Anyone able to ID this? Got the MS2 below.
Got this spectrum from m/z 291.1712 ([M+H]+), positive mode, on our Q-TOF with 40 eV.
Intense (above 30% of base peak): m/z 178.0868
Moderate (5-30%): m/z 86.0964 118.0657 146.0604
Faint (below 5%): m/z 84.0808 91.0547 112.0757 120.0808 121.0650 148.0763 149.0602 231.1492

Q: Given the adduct [M+H]+, what is the neutral mass? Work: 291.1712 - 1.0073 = 290.1639 Da.
Only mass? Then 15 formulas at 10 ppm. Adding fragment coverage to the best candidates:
C9H22N8OS +0.7 ppm, 85%
C16H22N2O3 +3.0 ppm, 100%
C9H19FN8O2 +8.4 ppm, 85%
Since C16H22N2O3 explains more fragment intensity than any rival, it was chosen (+3.0 ppm, RDBE 7).
Subformula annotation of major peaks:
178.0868 C10H12NO2+, loss of C6H11NO
148.0763 C9H10NO+, loss of C7H13NO2
146.0604 C9H8NO+, loss of C7H15NO2
118.0657 C8H8N+, loss of C8H15NO3
91.0547 C7H7+, loss of C9H16N2O3
86.0964 C5H12N+, loss of C11H11NO3
84.0808 C5H10N+, loss of C11H13NO3; tetrahydropyridinium (piperidine type)
Q: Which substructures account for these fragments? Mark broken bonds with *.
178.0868 *CNc1cc(C(=O)OC)ccc1C
118.0657 *CNc1cc(*)ccc1C
91.0547 *c1ccc(C)c(*)c1
86.0964 *N1CCCCC1
Solution: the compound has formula C16H22N2O3 and SMILES COC(=O)c1ccc(C)c(NCC(=O)N2CCCCC2)c1.
